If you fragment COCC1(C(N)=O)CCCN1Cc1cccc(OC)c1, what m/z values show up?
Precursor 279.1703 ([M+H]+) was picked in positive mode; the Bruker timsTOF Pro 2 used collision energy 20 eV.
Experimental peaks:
279.171 [29] "C15H23N2O3+";
247.145 [10] "C14H19N2O2+";
234.150 [100] "C14H20NO2+";
157.098 [2] "C7H13N2O2+";
121.065 [41] "C8H9O+";
114.092 [4] "C6H12NO+"
